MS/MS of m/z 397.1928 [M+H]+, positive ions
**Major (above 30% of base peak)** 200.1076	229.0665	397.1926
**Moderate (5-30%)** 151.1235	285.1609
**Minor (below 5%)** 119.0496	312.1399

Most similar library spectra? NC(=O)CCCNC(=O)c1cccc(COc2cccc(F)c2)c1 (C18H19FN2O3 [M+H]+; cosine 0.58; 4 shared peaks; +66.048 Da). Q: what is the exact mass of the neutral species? 396.1849. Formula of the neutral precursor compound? C23H25FN2O3. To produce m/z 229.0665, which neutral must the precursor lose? C9H16N2O. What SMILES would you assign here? O=C(c1cccc(COc2cccc(F)c2)c1)N1CCC(N2CCCC2=O)CC1. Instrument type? Bruker timsTOF Pro 2. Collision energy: 20 eV. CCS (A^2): 190.5.
